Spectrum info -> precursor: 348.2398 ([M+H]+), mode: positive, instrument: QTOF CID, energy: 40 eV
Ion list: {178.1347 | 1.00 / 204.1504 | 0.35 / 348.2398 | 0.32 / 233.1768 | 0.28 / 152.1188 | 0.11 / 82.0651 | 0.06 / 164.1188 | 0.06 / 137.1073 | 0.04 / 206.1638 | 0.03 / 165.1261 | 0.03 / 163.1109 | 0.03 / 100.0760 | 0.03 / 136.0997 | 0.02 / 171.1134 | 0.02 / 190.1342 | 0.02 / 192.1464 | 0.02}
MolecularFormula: C18H29N5O2
Output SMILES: c1(N2CCN(CC(=O)N3CCOCC3)CC2)cc(C)nc(C(C)C)n1
